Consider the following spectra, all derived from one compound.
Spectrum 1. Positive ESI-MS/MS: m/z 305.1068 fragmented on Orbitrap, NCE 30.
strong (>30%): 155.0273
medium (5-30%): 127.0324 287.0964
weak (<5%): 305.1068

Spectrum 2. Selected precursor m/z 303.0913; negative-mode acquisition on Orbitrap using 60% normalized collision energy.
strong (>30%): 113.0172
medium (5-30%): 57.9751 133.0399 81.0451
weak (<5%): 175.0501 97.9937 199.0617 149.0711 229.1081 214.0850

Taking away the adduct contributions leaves 304.0995 from 305.1068 as [M+H]+, 304.0986 from 303.0913 as [M-H]-.
formula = C14H16N4O2S
fragments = from the [M+H]+ precursor, 287.0964 C14H15N4OS+, 155.0273 C6H7N2OS+, 127.0324 C5H7N2S+
smiles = CC(=O)Nc1ccc(NC(=O)CSc2nccn2C)cc1
